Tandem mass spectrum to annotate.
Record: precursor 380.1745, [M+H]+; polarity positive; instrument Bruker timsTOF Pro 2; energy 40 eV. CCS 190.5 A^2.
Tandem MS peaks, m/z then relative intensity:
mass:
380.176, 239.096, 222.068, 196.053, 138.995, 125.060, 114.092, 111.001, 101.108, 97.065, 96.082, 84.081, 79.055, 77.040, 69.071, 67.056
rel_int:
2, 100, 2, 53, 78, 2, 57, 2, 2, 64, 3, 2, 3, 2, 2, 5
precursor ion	C19H27ClN3O3+
formula	C19H26ClN3O3
name	2-amino-1-[4-(4-chlorobenzoyl)-1,4-diazepan-1-yl]-2-(oxan-4-yl)ethan-1-one
smiles	NC(C(=O)N1CCCN(C(=O)c2ccc(Cl)cc2)CC1)C1CCOCC1
